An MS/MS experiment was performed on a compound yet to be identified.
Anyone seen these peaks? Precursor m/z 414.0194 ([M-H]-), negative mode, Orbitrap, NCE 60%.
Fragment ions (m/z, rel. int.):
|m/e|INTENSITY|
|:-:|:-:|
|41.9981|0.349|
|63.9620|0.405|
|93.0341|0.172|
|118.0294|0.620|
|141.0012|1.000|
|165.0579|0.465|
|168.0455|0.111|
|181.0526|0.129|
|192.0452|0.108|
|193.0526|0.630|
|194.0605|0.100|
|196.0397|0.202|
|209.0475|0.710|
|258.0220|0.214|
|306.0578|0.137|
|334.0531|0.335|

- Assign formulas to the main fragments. 334.0531 C19H12NO3S-; 141.0012 C6H5O2S-; 118.0294 C7H4NO-; 63.9620 O2S-; 41.9981 CNO-
- Formula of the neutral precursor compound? C20H14ClNO5S
- Classification: Benzenoids > Benzene and substituted derivatives > Anilides
- Substructures: carboxylic acid; amide; benzene ring; aryl chloride
- Connectivity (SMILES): O=C(Nc1ccccc1C(=O)O)c1cc(S(=O)(=O)c2ccccc2)ccc1Cl
